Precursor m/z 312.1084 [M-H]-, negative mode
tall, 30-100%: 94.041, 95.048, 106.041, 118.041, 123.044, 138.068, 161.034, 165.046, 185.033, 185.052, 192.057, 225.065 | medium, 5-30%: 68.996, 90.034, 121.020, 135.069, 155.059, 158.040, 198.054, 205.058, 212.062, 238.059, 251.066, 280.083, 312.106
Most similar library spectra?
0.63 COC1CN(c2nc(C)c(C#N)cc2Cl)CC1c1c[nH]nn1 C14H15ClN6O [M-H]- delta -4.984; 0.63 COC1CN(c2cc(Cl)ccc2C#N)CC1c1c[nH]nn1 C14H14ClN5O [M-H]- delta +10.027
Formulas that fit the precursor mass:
C13H14F3N5O (+2.0 ppm), C10H21ClFN5OS (+5.6 ppm), C15H15N5O3 (-5.8 ppm), C10H23N3O4S2 (+8.6 ppm), C13H20ClN5S (+9.2 ppm); 37 CHNOPSFCl formulas within 10 ppm
Deduce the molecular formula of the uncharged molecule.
C13H14F3N5O
Which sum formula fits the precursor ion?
C13H13F3N5O-
Neutral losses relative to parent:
CH4O (methanol) to 280.083
Connectivity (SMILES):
COC1CN(c2ncccc2C(F)(F)F)CC1c1c[nH]nn1
MS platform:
Bruker timsTOF Pro 2
Energy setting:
40 eV
CCS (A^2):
171.0
